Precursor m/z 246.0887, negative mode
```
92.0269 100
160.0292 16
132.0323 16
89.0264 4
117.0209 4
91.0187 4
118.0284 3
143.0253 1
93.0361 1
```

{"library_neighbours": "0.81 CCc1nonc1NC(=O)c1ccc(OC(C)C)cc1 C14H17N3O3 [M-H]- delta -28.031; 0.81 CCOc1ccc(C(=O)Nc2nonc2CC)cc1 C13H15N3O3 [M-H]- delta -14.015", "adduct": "[M-H]-", "formula": "C12H13N3O3", "precursor_ion": "C12H12N3O3-", "fragments": "118.0284 C7H4NO-; 117.0209 C7H3NO-; 91.0187 C6H3O-", "groups": "amide; benzene ring", "smiles": "CCOc1cccc(C(=O)Nc2nonc2C)c1", "instrument": "Bruker timsTOF Pro 2", "collision_energy": "60 eV", "ccs": "159.4"}
